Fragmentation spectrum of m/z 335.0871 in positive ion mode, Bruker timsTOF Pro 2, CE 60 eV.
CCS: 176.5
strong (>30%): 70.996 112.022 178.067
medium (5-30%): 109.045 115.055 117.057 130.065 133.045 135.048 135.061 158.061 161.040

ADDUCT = [M+H]+
NEUTRAL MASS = 334.0787
DIAGNOSTIC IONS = 109.045 = fluorobenzyl
FORMULA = C16H15FN2O3S
RDBE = 10
SMILES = Cc1nc(CC(=O)N2CCc3c(F)ccc(C(=O)O)c3C2)cs1
